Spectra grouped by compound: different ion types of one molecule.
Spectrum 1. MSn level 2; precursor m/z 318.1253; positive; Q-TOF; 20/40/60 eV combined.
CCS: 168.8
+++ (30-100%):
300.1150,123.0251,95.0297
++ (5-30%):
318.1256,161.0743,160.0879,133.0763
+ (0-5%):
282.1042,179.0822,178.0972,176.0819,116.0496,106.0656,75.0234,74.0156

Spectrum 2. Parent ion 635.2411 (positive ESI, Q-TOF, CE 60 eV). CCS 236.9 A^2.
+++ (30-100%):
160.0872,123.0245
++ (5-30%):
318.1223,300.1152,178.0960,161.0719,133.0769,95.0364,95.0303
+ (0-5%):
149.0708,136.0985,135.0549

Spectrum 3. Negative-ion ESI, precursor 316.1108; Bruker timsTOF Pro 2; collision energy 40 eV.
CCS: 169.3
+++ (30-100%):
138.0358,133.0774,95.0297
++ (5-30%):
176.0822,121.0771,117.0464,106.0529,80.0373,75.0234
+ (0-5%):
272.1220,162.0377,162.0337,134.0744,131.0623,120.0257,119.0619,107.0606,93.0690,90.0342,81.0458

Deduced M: 317.1180 from 318.1253 as [M+H]+, 317.1169 from 635.2411 as [2M+H]+, 317.1181 from 316.1108 as [M-H]-.
1. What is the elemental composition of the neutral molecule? C16H16FN3O3
2. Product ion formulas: from the [M-H]- precursor, 138.0358 C7H5FNO-; 133.0774 C8H9N2-; 121.0771 C7H9N2-; 117.0464 C7H5N2-; 95.0297 C6H4F-
3. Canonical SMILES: O=C(O)c1cn[nH]c1C1CCCCN1C(=O)c1cccc(F)c1
